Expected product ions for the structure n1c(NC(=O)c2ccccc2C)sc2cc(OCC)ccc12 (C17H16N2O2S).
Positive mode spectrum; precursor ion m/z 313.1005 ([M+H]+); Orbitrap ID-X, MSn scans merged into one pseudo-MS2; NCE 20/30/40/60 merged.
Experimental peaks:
#m/e INTENSITY Annotation
63.0228 23
65.0384 451
81.9870 63
91.0540 765 C7H7+
109.0646 111
119.0490 999 C8H7O+
313.1003 238 C17H17N2O2S+
